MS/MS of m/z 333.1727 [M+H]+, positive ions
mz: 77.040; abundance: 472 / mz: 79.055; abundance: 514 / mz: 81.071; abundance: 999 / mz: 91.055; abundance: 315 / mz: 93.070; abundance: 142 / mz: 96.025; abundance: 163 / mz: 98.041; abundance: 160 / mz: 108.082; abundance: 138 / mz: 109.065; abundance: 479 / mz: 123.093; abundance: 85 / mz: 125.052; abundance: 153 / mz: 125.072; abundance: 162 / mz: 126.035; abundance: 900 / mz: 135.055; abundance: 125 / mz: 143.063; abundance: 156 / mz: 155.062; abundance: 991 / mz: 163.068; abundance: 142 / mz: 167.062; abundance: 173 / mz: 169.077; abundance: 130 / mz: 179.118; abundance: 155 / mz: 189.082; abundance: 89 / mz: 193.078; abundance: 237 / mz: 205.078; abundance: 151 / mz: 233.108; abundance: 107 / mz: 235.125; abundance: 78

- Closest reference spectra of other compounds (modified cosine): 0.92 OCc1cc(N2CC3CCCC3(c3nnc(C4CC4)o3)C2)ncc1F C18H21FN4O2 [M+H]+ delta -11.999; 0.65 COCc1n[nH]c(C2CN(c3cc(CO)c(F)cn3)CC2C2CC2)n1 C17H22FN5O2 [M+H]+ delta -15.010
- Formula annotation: C17H21FN4O2
- Assign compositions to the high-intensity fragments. 155.062 C7H8FN2O+; 126.035 C6H5FNO+; 81.071 C6H9+
- Which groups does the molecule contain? alcohol, pyridine, pyrrolidine, aryl fluoride
- Best-matching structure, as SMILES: CCc1nnc(C23CCCC2CN(c2cc(CO)c(F)cn2)C3)o1
- Instrument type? Bruker timsTOF Pro 2
- Collision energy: 60 eV
- Collision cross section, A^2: 178.4
